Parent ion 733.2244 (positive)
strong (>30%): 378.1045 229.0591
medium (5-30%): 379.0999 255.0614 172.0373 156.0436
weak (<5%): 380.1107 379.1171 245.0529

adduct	[2M+Na]+
neutral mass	355.1168
formula	C18H17N3O5
fragments	172.0373 C8H7NNaO2+
name	2-(4-methoxyphenoxy)-N-[4-(4-methoxyphenyl)-1,2,5-oxadiazol-3-yl]acetamide
smiles	n1onc(NC(=O)COc2ccc(OC)cc2)c1-c1ccc(OC)cc1
instrument	Bruker timsTOF Pro 2
collision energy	60 eV
ccs	280.5
